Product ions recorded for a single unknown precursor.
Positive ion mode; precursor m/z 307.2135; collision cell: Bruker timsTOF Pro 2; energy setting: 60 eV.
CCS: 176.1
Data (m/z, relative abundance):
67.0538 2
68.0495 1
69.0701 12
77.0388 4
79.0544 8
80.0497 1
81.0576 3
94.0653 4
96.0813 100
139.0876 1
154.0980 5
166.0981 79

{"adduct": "[M+H]+", "neutral_mass": "306.2056", "precursor_ion": "C16H27N4O2+", "fragments": "166.0981 C8H12N3O+; 154.0980 C7H12N3O+; 96.0813 C6H10N+; 79.0544 C6H7+; 69.0701 C5H9+", "formula": "C16H26N4O2", "rdbe": "6", "groups": "amide", "smiles": "CC(C)N(C(=O)Cn1nc2n(c1=O)CCCCC2)C1CCC1"}
